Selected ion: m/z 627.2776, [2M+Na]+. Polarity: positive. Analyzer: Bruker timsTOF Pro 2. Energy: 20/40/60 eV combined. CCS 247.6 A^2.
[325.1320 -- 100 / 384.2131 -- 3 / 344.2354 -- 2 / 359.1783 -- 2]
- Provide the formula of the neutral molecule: C17H19FN2O2
- Product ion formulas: 325.1320 C17H19FN2NaO2+
